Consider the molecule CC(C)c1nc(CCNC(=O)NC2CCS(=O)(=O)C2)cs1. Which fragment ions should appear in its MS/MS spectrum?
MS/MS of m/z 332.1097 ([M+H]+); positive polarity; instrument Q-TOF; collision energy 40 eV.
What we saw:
M/Z RelativeIntensity ion
197.075 0.767 C9H13N2OS+
171.096 0.034 C8H15N2S+
154.069 1.000 C8H12NS+
142.069 0.147 C7H12NS+
139.046 0.159 C7H9NS+
138.038 0.031 C7H8NS+
136.044 0.042 C4H10NO2S+
85.012 0.055
Ion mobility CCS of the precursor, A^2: 178.8
